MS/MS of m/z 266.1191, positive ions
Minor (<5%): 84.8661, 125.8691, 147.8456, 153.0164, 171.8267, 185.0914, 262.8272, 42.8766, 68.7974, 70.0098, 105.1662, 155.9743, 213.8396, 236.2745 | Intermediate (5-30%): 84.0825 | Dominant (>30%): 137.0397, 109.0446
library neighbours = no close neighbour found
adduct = [M+H]+
neutral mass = 265.1114
formula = C14H16FNO3
precursor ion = C14H17FNO3+
fragments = 137.0397 C8H6FO+; 109.0446 C7H6F+; 84.0825 C5H10N+
smiles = Cc1ccc(C(=O)NC2(C(=O)O)CCCC2)cc1F
instrument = Bruker timsTOF Pro 2
collision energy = 40 eV
ccs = 228.2
